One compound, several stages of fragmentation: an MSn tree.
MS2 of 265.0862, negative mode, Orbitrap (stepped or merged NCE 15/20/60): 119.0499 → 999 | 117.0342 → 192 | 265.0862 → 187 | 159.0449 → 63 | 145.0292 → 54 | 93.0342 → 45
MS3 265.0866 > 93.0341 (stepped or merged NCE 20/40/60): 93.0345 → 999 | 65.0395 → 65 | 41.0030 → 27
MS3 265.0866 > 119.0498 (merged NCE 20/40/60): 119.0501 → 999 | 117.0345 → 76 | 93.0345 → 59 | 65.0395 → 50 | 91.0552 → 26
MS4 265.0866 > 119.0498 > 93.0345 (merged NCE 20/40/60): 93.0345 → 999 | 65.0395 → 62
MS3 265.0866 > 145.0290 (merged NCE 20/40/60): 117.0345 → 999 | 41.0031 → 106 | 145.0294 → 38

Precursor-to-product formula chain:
C17H13O3- -(C11H8O2)-> C6H5O-
C17H13O3- -(C9H6O2)-> C8H7O- -(C2H2)-> C6H5O-
C17H13O3- -(C8H8O)-> C9H5O2-
adduct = [M-H]-
formula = C17H14O3
class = Phenylpropanoids and polyketides > Cinnamic acids and derivatives > Hydroxycinnamic acids and derivatives
smiles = c1(O)ccccc1C=CC(=O)C=Cc1ccccc1O
name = 2-HBA
